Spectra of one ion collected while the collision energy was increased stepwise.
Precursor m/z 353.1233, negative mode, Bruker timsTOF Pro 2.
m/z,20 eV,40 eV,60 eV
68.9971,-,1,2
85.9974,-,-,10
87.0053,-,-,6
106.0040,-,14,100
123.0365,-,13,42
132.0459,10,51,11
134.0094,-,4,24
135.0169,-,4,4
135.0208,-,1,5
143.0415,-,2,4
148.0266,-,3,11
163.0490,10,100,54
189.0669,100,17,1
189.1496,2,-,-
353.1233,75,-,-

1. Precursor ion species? [M-H]-
2. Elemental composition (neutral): C16H17F3N4O2
3. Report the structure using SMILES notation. CCn1cc(C(=O)Nc2cc(C(=O)NC)ccc2C)c(C(F)(F)F)n1
